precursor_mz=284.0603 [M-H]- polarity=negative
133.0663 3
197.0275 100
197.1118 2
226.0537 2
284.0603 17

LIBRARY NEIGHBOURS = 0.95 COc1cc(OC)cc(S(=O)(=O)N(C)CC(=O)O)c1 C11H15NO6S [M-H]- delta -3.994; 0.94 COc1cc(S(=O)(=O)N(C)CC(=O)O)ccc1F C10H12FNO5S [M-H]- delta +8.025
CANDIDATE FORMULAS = C12H15NO5S (+1.7 ppm), C14H12N3O2P (+3.0 ppm), C10H12ClF4N3 (+7.0 ppm), C12H12FNO6 (+9.5 ppm); 34 CHNOPSFCl formulas within 10 ppm
FORMULA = C12H15NO5S
FRAGMENTS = 197.0275 C9H9O3S-
GROUPS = carboxylic acid; sulfonamide; benzene ring
SMILES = CC1Cc2cc(S(=O)(=O)N(C)CC(=O)O)ccc2O1
INSTRUMENT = Bruker timsTOF Pro 2
COLLISION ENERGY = 20 eV
CCS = 164.0
